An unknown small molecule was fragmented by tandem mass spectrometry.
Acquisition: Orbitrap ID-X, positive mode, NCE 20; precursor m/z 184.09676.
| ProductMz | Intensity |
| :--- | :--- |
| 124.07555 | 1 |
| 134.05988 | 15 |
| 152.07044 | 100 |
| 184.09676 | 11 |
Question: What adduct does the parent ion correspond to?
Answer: [M+H]+
Question: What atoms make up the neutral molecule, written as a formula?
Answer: C9H13NO3
Question: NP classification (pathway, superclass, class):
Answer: Alkaloids; Nicotinic acid alkaloids
Question: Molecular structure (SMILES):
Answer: c1(O)c(C)ncc(CO)c1COC
Question: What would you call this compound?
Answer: Ginkgotoxin
